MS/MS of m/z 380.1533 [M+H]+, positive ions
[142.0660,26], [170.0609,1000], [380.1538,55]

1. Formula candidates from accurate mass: C22H22ClN3O (+2.3 ppm), C17H22ClF4N3 (+5.8 ppm), C15H18F5N5O (+7.6 ppm); 91 CHNOPSFCl formulas within 10 ppm
2. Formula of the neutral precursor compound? C22H22ClN3O
3. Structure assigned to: 1-{4-[(2-chlorophenyl)amino]piperidin-1-yl}-2-(quinolin-8-yl)ethan-1-one
4. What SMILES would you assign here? O=C(Cc1cccc2cccnc12)N1CCC(Nc2ccccc2Cl)CC1
5. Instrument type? Bruker timsTOF Pro 2
6. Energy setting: 20 eV
7. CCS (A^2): 188.5
